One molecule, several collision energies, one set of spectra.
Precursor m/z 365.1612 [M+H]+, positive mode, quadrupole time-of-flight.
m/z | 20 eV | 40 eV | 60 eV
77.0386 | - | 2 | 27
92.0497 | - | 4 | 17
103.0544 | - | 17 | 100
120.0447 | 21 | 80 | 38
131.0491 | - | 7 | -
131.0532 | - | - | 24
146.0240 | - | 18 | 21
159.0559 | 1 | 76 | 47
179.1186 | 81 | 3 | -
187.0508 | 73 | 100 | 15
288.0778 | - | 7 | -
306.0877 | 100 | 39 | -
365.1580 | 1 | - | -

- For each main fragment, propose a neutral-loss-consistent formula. 306.0877 C17H12N3O3+; 187.0508 C10H7N2O2+; 179.1186 C10H15N2O+; 159.0559 C9H7N2O+; 146.0240 C8H4NO2+; 120.0447 C7H6NO+; 92.0497 C6H6N+; 77.0386 C6H5+
- Predicted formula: C20H20N4O3
- Structure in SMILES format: CCCNC(=O)c1ccccc1NC(=O)Cc1n[nH]c(=O)c2ccccc12
